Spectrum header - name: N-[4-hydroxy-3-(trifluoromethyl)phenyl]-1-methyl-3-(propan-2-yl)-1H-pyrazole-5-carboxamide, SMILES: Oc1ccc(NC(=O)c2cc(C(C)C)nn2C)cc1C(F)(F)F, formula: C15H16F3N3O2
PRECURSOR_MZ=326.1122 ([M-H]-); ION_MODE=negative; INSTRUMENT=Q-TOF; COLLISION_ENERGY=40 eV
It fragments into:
#Product m/z	Relative	Ion
123.093	11	C7H11N2-
134.004	9	C7HFNO-
162.000	19	C8HFNO2-
175.025	42	C7H4F3NO-
182.006	65	C8H2F2NO2-
202.013	15	C8H3F3NO2-
238.098	7	C14H12N3O-
258.105	11	C14H13FN3O-
266.094	20	C15H12N3O2-
286.100	11	C15H13FN3O2-
306.107	100	C15H14F2N3O2-
326.112	8	C15H15F3N3O2-
Ion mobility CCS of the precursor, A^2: 172.5
